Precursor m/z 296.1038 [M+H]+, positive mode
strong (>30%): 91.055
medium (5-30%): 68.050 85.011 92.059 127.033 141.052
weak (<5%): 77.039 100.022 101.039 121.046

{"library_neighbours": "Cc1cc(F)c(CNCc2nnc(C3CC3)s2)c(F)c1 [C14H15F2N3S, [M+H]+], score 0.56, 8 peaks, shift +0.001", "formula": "C14H15F2N3S", "diagnostic_ions": "91.055 = benzyl/tropylium", "smiles": "FC(F)C(NCc1nnc(C2CC2)s1)c1ccccc1", "instrument": "Bruker timsTOF Pro 2", "collision_energy": "60 eV"}
